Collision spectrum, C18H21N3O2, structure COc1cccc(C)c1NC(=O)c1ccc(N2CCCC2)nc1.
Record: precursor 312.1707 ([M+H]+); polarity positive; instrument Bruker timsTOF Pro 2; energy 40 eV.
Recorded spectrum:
DOMINANT [over 30%]: m/z 148.0999 [C9H12N2+] / 280.1447 [C17H18N3O+]
INTERMEDIATE [5 to 30%]: m/z 147.0919 [C9H11N2+] / 175.0871 [C10H11N2O+] / 268.1445 [C16H18N3O+] / 269.1523 / 270.1244 [C15H16N3O2+] / 312.1709 [C18H22N3O2+]
